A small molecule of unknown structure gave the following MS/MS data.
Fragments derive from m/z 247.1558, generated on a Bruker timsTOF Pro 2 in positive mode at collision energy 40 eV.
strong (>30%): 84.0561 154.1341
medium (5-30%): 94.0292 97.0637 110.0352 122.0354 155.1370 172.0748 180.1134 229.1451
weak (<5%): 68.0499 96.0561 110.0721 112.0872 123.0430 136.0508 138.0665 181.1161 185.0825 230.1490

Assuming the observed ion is [M+H]+, M is 247.1558 - 1.0073 = 246.1485 Da.
7 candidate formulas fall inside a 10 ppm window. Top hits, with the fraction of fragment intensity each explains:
C13H18N4O +1.9 ppm, 94%
C10H19FN4O2 -2.8 ppm, 58%
C11H23N2O2P -4.8 ppm, 2%
C8H18F4N4 +7.2 ppm, 3%
Selected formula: C13H18N4O (error +1.9 ppm, RDBE 7).
Fragments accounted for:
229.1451 C13H17N4+, loss of water (H2O)
180.1134 C9H14N3O+, loss of C4H5N
154.1341 C8H16N3+, loss of C5H3NO
122.0354 C5H4N3O+, loss of C8H15N
110.0352 C4H4N3O+, loss of C9H15N
96.0561 C4H6N3+, loss of C9H13NO
94.0292 C5H4NO+, loss of C8H15N3
84.0561 C3H6N3+, loss of C10H13NO
68.0499 C4H6N+, loss of C9H13N3O
Suggested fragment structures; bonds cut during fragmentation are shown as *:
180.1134 *C(=O)Nc1cc(CCC(C)C)n[nH]1
154.1341 *Nc1cc(CCC(C)C)n[nH]1
122.0354 *Cc1cc(NC(*)=O)[nH]n1
110.0352 *C(=O)Nc1cc(*)n[nH]1
Identified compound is N-[3-(3-methylbutyl)-1H-pyrazol-5-yl]-1H-pyrrole-2-carboxamide; C13H18N4O; CC(C)CCc1cc(NC(=O)c2ccc[nH]2)[nH]n1
